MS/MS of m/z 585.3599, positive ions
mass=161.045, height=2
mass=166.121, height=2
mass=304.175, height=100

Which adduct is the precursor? [2M+Na]+
Which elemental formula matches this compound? C13H23N5O2
Identify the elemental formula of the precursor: C26H46N10NaO4+
Product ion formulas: 304.175 C13H23N5NaO2+
Please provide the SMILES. CC(C)COC1CCN(C(=O)NCc2ncn(C)n2)C1
Identify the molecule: N-[(1-methyl-1H-1,2,4-triazol-3-yl)methyl]-3-(2-methylpropoxy)pyrrolidine-1-carboxamide
Instrument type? Bruker timsTOF Pro 2
Which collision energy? 40 eV
CCS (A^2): 247.1
